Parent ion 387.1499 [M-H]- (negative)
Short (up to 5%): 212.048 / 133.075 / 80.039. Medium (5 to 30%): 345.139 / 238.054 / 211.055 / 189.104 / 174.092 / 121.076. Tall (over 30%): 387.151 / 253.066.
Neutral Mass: 388.1569
Formula: C19H24N4O3S
Fragments: 345.139 C17H21N4O2S-, 238.054 C11H12NO3S-, 211.055 C9H11N2O2S-, 174.092 C11H12NO-, 121.076 C7H9N2-
Groups: amide, sulfonamide, benzene ring, imidazole
Smiles: CC(=O)N1c2ccc(S(=O)(=O)NCC3CCn4ccnc4C3)cc2CC1C
Instrument: Bruker timsTOF Pro 2
Collision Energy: 40 eV
Ccs: 200.3
